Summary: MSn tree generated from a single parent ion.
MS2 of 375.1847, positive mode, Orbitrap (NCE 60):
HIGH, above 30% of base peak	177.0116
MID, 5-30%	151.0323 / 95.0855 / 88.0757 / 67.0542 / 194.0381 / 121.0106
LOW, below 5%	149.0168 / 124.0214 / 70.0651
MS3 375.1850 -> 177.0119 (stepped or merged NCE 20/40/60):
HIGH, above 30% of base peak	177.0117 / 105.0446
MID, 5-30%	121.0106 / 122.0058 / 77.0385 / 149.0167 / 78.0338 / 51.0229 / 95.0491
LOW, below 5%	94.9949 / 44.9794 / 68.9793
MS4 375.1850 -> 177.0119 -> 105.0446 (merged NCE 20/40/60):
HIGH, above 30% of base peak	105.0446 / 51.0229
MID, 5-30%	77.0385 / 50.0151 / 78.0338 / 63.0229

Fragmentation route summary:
C19H27N4O2S+ -(C11H22N2O)-> C8H5N2OS+
What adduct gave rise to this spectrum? [M+H]+
State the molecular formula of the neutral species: C19H26N4O2S
2D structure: CC(NC(=O)c1ccc(-c2ccn[nH]2)s1)C1(N2CCOCC2)CCCC1
